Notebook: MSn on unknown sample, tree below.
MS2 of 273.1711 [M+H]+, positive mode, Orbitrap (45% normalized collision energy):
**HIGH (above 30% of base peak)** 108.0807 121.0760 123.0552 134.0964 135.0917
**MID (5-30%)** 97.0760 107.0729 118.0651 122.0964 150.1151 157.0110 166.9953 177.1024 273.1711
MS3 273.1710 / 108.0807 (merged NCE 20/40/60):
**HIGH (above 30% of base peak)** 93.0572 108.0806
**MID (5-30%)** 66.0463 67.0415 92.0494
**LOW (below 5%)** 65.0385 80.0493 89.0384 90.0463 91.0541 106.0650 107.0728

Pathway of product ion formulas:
C15H21N4O+, minus C8H11N3O gives C7H10N+
FORMULA	C15H20N4O
NAME	N-[1-(3-ethylpyridin-4-yl)ethyl]-1,3-dimethyl-1H-pyrazole-5-carboxamide
SMILES	CCc1cnccc1C(C)NC(=O)c1cc(C)nn1C
